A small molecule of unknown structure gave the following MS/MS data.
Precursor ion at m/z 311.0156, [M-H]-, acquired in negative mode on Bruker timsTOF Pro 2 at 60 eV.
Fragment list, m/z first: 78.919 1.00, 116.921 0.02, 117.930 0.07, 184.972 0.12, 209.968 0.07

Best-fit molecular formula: C11H13BrN4O2. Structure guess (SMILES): CN1CN(C(=O)c2[nH]nc(C3CC3)c2Br)CC1=O.
